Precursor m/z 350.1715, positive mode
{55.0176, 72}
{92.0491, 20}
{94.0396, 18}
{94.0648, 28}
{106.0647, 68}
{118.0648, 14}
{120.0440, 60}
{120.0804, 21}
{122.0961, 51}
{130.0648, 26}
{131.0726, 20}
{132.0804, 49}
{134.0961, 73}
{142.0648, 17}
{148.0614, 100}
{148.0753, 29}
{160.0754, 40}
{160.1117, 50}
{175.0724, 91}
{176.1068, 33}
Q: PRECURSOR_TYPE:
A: [M+H]+
Q: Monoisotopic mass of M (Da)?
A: 349.1651
Q: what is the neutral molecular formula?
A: C18H19N7O
Q: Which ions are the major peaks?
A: 175.0724 C7H7N6+, 160.1117 C11H14N+, 148.0614 C6H6N5+, 134.0961 C9H12N+, 122.0961 C8H12N+, 120.0440 C7H6NO+, 106.0647 C7H8N+, 55.0176 C3H3O+
Q: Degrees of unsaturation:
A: 13
Q: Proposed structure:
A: CCN(C(=O)C1CN(c2cc(-n3cncn3)ncn2)C1)c1ccccc1
Q: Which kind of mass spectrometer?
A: Orbitrap ID-X
Q: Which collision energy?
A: 60% (normalized)
